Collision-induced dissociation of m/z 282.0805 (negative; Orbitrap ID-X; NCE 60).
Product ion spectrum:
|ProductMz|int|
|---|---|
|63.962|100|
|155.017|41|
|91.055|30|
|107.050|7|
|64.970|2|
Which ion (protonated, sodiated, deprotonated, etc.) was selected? [M-H]-. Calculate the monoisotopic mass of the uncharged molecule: 283.0878. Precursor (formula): C13H16NO4S-. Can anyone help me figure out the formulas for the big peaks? 155.017 C7H7O2S-, 91.055 C7H7-, 63.962 O2S-. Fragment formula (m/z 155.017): C7H7O2S-. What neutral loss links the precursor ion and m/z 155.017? C6H9NO2. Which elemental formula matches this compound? C13H17NO4S. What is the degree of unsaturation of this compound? 6. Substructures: carboxylic acid, sulfonamide, benzene ring, piperidine. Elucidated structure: Cc1ccc(S(=O)(=O)N2CCCCC2C(=O)O)cc1.
